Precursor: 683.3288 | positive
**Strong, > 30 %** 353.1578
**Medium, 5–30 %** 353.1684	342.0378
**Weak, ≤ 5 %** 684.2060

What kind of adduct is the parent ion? [2M+Na]+. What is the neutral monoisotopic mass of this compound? 330.1692. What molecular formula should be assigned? C17H22N4O3. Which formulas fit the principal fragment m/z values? 353.1578 C17H22N4NaO3+. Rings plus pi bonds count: 9. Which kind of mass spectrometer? Bruker timsTOF Pro 2. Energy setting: 20 eV. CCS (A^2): 239.2.
